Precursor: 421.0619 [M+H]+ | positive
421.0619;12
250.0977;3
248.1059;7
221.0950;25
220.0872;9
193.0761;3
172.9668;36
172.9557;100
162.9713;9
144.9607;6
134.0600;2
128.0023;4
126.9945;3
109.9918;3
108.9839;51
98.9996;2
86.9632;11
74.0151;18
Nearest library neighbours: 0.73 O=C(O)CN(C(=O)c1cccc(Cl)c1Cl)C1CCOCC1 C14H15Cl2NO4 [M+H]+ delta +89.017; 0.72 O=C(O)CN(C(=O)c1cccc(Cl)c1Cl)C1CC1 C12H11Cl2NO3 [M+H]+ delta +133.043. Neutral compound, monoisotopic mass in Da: 420.0545. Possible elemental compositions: C22H14Cl2N4O (+0.4 ppm), C26H13O4P (-1.2 ppm), C9H14F6N4O6S (+1.9 ppm); 160 CHNOPSFCl formulas within 5 ppm. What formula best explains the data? C22H14Cl2N4O. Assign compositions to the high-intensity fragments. 172.9557 C7H3Cl2O+; 108.9839 C6H2Cl+; 74.0151 C6H2+. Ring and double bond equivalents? 17. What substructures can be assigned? amide; benzene ring; indole; pyrazole; aryl chloride. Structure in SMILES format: O=C(Nc1ccc2[nH]nc(-c3ccc4[nH]ccc4c3)c2c1)c1c(Cl)cccc1Cl. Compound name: MD2-TLR4-IN-1. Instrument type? Orbitrap ID-X, MSn scans merged into one pseudo-MS2. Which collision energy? stepped or merged NCE 20/40/60.
